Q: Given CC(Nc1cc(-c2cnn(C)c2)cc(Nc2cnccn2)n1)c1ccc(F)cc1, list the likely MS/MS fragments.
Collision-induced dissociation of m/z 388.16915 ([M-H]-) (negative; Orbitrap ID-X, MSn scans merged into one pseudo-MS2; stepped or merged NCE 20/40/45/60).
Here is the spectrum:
# Product m/z	height
182.04675	16
223.07314	8
264.09924	100
388.16745	97
